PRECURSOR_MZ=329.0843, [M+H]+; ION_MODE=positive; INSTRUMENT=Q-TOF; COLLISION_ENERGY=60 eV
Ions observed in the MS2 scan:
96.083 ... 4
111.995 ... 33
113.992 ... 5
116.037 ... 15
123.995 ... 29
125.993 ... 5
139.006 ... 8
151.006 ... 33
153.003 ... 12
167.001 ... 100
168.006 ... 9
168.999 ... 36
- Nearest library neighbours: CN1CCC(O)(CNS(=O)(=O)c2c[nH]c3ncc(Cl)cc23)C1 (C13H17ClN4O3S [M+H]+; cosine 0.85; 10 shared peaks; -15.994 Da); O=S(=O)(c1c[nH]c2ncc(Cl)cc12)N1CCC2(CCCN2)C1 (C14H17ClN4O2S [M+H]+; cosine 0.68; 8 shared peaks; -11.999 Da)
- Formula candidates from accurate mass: C13H17ClN4O2S (+2.9 ppm), C15H17FO5S (-3.2 ppm), C18H17ClN2S (-9.4 ppm); 88 CHNOPSFCl formulas within 10 ppm
- Which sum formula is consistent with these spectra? C13H17ClN4O2S
- Assign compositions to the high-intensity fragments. 151.006 C7H4ClN2+, 116.037 C7H4N2+
- functional_groups: tertiary amine; sulfonamide; pyridine; aryl chloride
- Identify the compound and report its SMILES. CN(C)CC1CN(S(=O)(=O)c2c[nH]c3ncc(Cl)cc23)C1
